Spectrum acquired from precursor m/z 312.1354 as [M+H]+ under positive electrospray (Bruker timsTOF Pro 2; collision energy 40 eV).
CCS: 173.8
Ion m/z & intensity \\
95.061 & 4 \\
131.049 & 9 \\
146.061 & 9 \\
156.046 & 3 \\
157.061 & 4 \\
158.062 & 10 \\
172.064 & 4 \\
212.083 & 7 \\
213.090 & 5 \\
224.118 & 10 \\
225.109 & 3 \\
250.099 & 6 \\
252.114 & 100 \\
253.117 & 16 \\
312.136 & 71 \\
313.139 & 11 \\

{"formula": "C17H17N3O3", "smiles": "COC(=O)C1CCn2c(nnc2-c2oc3ccccc3c2C)C1", "name": "methyl 3-(3-methyl-1-benzofuran-2-yl)-5H,6H,7H,8H-[1,2,4]triazolo[4,3-a]pyridine-7-carboxylate"}
